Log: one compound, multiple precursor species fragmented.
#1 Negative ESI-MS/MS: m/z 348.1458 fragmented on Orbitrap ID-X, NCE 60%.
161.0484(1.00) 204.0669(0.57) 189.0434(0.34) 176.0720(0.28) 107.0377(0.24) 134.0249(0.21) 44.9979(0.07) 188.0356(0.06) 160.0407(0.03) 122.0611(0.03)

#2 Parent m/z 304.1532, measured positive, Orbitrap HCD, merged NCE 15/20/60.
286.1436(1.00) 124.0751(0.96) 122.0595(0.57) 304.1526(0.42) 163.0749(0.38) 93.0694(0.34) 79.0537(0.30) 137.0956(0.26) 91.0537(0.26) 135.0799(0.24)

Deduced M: 303.1476 from 348.1458 as [M+HCOO]-, 303.1459 from 304.1532 as [M+H]+.
formula: C17H21NO4
fragments: from the [M+H]+ precursor, 286.1436 C17H20NO3+; 163.0749 C10H11O2+; 124.0751 C7H10NO+; 122.0595 C7H8NO+; 93.0694 C7H9+
smiles: COc1ccc(NC(=O)C2CC(=O)OC23CCCCC3)cc1
